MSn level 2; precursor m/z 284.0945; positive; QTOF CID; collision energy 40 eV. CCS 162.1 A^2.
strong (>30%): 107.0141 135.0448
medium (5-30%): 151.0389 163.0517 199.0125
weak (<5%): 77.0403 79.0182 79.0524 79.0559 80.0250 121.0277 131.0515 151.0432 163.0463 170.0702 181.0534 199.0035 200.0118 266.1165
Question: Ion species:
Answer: [M+H]+
Question: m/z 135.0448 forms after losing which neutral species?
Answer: C5H11NO2S
Question: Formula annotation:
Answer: C13H17NO4S
Question: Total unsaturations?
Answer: 6
Question: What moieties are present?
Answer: sulfonamide; benzene ring
Question: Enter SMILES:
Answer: C1(NS(=O)(=O)c2ccc3c(c2)OCCO3)CCCC1
Question: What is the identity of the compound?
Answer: N-cyclopentyl-2,3-dihydro-1,4-benzodioxine-6-sulfonamide
